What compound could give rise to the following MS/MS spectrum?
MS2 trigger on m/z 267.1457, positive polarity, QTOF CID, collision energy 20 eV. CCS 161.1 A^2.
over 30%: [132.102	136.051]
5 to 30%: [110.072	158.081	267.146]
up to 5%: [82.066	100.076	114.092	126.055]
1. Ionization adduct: [M+H]+
2. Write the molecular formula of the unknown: C12H18N4O3
3. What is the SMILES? COC1CC(CO)N(C(=O)Nc2ccnnc2C)C1
